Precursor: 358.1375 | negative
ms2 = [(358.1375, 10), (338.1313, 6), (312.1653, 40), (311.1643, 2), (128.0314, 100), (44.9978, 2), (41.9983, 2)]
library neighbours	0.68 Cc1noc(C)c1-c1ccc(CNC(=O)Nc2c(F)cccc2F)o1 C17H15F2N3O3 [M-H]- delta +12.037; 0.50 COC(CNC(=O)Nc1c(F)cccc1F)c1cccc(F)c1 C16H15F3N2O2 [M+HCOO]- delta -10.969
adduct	[M-H]-
formula	C19H19F2N3O2
precursor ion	C19H18F2N3O2-
smiles	Cc1ccc(N2CC(CNC(=O)Nc3c(F)cccc3F)CC2=O)cc1
instrument	Orbitrap ID-X
collision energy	NCE 20
